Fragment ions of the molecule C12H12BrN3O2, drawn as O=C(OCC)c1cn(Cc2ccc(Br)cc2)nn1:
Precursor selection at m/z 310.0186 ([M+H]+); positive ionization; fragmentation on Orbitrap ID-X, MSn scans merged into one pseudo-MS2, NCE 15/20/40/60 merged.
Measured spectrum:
310.0189; 5% = C12H13BrN3O2+
168.9646; 100% = C7H6Br+
90.0463; 51% = C7H6+
89.0384; 48% = C7H5+
64.0306; 3%
63.0228; 9%
